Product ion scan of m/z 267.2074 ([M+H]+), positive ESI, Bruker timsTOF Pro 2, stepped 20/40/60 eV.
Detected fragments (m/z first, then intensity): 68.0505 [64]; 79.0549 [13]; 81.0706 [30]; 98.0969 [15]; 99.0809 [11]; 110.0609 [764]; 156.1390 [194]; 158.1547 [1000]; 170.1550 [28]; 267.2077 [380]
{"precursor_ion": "C15H27N2O2+", "fragments": "158.1547 C9H20NO+, 156.1390 C9H18NO+, 110.0609 C6H8NO+", "formula": "C15H26N2O2", "smiles": "CCCN(Cc1c(C)noc1C)CC1CCCCO1"}
